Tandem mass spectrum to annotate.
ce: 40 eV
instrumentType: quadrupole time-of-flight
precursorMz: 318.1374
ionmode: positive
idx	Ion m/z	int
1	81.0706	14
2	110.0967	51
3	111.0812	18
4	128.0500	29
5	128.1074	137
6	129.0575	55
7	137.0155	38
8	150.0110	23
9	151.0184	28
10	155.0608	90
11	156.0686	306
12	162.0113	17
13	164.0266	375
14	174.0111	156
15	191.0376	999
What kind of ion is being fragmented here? [M+H]+. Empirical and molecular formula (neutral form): C17H20ClN3O. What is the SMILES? C1(C2CCOC2)CN(Cc2c[nH]nc2-c2cccc(Cl)c2)C1.
